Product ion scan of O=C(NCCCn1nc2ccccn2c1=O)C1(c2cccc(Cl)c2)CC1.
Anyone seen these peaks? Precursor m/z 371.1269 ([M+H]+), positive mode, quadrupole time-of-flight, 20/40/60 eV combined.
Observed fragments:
116.0624 999 C9H8+
151.0315 864 C9H8Cl+
115.0547 810 C9H7+
371.1277 693 C19H20ClN4O2+
176.0824 480 C9H10N3O+
236.0837 161 C13H15ClNO+
148.0512 141 C7H6N3O+
179.0263 118 C10H8ClO+
78.0343 35 C5H4N+
